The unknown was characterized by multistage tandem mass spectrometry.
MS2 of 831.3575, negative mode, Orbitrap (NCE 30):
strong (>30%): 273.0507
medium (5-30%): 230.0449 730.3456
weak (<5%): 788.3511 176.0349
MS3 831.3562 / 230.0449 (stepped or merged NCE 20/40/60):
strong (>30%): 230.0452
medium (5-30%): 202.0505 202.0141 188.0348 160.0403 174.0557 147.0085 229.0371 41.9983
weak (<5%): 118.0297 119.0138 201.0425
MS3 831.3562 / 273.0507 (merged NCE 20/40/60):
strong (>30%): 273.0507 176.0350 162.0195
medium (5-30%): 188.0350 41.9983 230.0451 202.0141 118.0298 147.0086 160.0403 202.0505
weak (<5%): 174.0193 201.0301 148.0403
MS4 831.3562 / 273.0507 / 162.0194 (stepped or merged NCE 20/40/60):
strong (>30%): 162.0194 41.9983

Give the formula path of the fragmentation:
C43H47N10O8-, minus C30H38N8O3 gives C13H9N2O5-
Which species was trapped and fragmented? [M-H]-
Which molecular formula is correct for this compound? C43H48N10O8
What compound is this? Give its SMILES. CC(=O)c1c(C)c2cnc(Nc3ccc(N4CCN(CCCCNC(=O)COc5cccc6c5C(=O)N(C5CCC(=O)NC5=O)C6=O)CC4)cn3)nc2n(C2CCCC2)c1=O
Common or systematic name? BSJ-03-204
